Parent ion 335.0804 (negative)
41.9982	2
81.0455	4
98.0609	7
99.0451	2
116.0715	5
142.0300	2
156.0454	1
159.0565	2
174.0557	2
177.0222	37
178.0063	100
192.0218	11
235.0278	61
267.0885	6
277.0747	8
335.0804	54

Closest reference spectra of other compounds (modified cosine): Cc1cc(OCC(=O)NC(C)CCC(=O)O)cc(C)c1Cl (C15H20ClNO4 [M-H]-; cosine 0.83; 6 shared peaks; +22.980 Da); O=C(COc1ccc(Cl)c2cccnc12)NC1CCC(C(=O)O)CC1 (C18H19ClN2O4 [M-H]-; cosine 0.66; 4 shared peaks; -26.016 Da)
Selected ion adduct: [M-H]-
State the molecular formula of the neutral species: C16H17ClN2O4
Peak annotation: 235.0278 C11H8ClN2O2-, 192.0218 C10H7ClNO-, 178.0063 C9H5ClNO-
Which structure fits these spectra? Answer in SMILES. O=C(O)CCCCNC(=O)COc1ccc(Cl)c2cccnc12
Which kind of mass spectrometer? Orbitrap ID-X
Collision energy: NCE 20/30/60 merged
